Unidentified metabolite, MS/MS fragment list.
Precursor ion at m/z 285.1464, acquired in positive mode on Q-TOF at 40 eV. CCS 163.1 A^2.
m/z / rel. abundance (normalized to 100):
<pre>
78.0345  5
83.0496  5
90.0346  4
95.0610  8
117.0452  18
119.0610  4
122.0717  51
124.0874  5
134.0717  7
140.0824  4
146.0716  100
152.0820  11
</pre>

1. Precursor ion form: [M+H]+
2. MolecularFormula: C14H16N6O
3. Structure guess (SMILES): Cc1ccc(NCC2CCOC2c2ncn[nH]2)nc1C#N
